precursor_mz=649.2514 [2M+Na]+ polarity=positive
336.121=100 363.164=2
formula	C18H19NO4
fragments	336.121 C18H19NNaO4+
rdbe	10
instrument	Bruker timsTOF Pro 2
collision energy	20 eV
ccs	249.5
